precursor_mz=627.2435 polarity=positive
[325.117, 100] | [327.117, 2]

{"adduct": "[2M+Na]+", "formula": "C16H18N2O4", "instrument": "Bruker timsTOF Pro 2", "collision_energy": "20/40/60 eV combined", "ccs": "232.3"}
